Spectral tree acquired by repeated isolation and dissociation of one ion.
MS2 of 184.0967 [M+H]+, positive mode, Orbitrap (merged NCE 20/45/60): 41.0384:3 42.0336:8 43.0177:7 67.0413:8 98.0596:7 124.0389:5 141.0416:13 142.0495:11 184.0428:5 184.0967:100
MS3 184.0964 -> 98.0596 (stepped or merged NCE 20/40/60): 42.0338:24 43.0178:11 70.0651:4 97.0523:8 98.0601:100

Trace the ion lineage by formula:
C9H14NO3+ -(C4H6O2)-> C5H8NO+
Q: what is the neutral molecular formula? C9H13NO3. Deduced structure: Cc1nc(CC(C)C)oc1C(=O)O. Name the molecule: 4-methyl-2-(2-methylpropyl)-1,3-oxazole-5-carboxylic acid.
